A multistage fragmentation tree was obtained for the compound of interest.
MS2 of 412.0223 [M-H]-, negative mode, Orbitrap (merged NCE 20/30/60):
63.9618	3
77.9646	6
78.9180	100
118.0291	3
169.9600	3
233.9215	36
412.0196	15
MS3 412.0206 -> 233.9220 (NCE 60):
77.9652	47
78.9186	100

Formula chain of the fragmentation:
C17H19BrNO4S- -(C11H14O2)-> C6H5BrNO2S-
FORMULA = C17H20BrNO4S
SMILES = Cc1ccc(C(CNS(=O)(=O)c2ccccc2Br)OCCO)cc1
